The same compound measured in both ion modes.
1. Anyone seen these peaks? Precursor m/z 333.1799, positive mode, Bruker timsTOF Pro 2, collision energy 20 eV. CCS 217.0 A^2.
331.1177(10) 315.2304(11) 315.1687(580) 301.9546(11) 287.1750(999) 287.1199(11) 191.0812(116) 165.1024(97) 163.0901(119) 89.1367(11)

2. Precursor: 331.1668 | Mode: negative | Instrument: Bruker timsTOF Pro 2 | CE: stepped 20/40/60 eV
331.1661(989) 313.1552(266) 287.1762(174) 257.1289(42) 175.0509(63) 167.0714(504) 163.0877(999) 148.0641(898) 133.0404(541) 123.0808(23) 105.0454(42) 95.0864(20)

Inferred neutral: 332.1726 from 333.1799 as [M+H]+; 332.1741 from 331.1668 as [M-H]-
{"formula": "C18H24N2O4", "fragments": "from the [M+H]+ precursor, 315.1687 C18H23N2O3+, 287.1750 C17H23N2O2+, 191.0812 C10H11N2O2+, 165.1024 C9H13N2O+", "smiles": "CC(=O)N(C)c1ccc(NC(=O)CC2(C(=O)O)CCCCC2)cc1"}
